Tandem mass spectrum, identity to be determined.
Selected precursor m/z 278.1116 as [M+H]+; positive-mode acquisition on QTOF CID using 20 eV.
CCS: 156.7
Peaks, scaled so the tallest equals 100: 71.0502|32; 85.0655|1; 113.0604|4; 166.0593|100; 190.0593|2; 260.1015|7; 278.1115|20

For [M+H]+ the neutral molecule weighs 278.1116 - 1.0073 = 277.1043.
19 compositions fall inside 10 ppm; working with C11H14F3N3O2 (+1.8 ppm; RDBE 5).
Working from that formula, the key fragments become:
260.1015 C11H13F3N3O+, loss of water (H2O)
166.0593 C5H7F3N3+, loss of C6H8O2
113.0604 C6H9O2+, loss of C5H6F3N3
71.0502 C4H7O+, loss of C7H8F3N3O
Spectrum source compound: Cn1nc(NC(=O)CC2CCCO2)cc1C(F)(F)F, C11H14F3N3O2.
